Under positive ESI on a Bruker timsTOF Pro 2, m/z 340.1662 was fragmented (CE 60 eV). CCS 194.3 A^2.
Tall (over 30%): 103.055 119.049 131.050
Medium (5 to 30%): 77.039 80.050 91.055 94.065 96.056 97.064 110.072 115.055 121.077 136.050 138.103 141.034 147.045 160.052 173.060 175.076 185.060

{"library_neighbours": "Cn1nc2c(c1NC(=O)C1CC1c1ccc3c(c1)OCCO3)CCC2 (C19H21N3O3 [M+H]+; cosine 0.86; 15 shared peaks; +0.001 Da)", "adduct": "[M+H]+", "formula": "C19H21N3O3", "fragments": "131.050 C9H7O+, 119.049 C8H7O+, 103.055 C8H7+", "diagnostic_ions": "91.055 = benzyl/tropylium; 77.039 = phenyl", "smiles": "Cc1c(C2CC2)n[nH]c1NC(=O)C1CC1c1ccc2c(c1)OCCO2"}
